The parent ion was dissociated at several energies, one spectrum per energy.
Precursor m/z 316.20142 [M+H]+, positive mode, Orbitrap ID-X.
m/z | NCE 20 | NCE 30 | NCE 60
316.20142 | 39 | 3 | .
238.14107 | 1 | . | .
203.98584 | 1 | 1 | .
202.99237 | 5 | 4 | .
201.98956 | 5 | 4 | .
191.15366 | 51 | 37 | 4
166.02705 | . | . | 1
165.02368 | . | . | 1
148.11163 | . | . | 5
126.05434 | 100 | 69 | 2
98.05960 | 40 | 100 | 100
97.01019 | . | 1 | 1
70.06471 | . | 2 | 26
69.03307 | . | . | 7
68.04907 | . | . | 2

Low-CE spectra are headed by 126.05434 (C6H8NO2+); high-CE spectra are headed by 98.05960 (C5H8NO+).
{"fragments": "191.15366 C12H19N2+, 126.05434 C6H8NO2+, 98.05960 C5H8NO+, 70.06471 C4H8N+", "formula": "C18H25N3O2", "class": "Organoheterocyclic compounds > Diazinanes > Piperazines", "smiles": "Cc1cccc(C)c1N1CCN(C(=O)CN2CCCC2=O)CC1"}
